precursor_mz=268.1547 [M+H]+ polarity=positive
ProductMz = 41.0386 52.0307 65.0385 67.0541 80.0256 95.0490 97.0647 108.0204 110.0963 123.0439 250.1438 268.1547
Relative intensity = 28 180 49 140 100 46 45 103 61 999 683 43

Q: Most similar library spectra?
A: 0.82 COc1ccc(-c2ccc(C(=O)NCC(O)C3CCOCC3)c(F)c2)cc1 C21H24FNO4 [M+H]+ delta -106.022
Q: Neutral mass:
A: 267.1471
Q: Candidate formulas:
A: C14H21NO4 (+1.4 ppm), C12H23F2NOS (+2.2 ppm), C11H22FNO5 (-2.9 ppm), C15H17N5 (-3.6 ppm), C9H22ClN5O2 (+4.6 ppm); 6 CHNOPSFCl formulas within 5 ppm
Q: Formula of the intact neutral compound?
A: C14H21NO4
Q: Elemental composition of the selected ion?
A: C14H22NO4+
Q: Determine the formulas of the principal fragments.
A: 250.1438 C14H20NO3+, 123.0439 C7H7O2+, 108.0204 C6H4O2+, 67.0541 C5H7+, 52.0307 C4H4+
Q: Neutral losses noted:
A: H2O (water) to 250.1438
Q: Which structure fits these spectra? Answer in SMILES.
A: CCc1occc1C(=O)N(C)CC1(O)CCOCC1
Q: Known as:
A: 2-ethyl-N-[(4-hydroxyoxan-4-yl)methyl]-N-methylfuran-3-carboxamide
Q: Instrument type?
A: Orbitrap ID-X, MSn scans merged into one pseudo-MS2
Q: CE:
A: NCE 15/20/40/60 merged
